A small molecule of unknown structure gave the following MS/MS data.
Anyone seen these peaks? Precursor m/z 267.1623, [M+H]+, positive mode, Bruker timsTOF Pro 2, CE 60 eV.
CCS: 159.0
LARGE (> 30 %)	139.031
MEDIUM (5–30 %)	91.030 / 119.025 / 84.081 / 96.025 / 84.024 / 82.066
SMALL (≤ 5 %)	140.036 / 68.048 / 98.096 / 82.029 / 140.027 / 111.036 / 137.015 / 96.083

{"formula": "C13H19FN4O", "smiles": "CN(C)CC1CCN(C(=O)Nc2ccncc2F)C1"}
